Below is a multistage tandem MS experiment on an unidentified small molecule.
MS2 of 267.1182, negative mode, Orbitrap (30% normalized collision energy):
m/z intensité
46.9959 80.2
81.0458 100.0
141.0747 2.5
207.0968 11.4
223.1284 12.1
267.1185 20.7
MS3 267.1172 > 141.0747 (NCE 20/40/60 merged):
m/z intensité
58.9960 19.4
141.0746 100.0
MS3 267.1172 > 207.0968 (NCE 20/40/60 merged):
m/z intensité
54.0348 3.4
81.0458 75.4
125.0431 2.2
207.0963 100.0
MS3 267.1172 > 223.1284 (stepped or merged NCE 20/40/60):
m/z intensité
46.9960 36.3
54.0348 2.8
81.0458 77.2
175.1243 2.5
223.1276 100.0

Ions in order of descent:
C13H19N2O2S- -(C5H6N2O2)-> C8H13S-
C13H19N2O2S- -(C2H4O2)-> C11H15N2S-
C13H19N2O2S- -(CO2)-> C12H19N2S-
ADDUCT	[M-H]-
FORMULA	C13H20N2O2S
SMILES	CSCC1CCC(C(=O)O)(n2cc(C)cn2)CC1
